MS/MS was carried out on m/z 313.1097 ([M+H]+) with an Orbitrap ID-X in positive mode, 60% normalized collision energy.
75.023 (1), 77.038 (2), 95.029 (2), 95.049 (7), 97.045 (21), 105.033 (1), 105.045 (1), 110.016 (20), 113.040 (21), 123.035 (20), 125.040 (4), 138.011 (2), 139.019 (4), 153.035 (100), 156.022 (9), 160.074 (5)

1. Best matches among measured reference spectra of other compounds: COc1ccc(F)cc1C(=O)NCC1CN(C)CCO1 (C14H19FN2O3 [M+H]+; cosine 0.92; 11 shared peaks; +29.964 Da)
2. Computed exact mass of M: 312.1023
3. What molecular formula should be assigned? C16H13FN4O2
4. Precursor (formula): C16H14FN4O2+
5. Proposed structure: COc1ccc(F)cc1C(=O)Nc1cccc(-c2ncn[nH]2)c1
